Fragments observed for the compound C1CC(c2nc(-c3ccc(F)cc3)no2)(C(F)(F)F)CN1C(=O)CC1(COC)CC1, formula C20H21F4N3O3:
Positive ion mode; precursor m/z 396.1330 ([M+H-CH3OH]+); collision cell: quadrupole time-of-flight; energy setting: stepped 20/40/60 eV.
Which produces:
strong (>30%): 149.0507 163.0301 396.1348
medium (5-30%): 95.0301 135.0365 146.0403 302.0908
